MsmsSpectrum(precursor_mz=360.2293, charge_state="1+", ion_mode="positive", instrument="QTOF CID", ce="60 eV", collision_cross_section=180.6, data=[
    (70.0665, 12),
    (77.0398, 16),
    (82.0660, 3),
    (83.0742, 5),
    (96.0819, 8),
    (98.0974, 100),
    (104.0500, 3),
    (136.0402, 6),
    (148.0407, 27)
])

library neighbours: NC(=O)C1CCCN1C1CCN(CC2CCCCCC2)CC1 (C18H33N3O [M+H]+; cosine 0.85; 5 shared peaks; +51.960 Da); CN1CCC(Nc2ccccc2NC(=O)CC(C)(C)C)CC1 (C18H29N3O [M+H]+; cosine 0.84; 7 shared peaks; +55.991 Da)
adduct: [M+H]+
neutral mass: 359.2209
formula: C20H29N3O3
precursor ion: C20H30N3O3+
smiles: CC(C)CN(C(=O)CCn1c(=O)oc2ccccc21)C1CCN(C)CC1
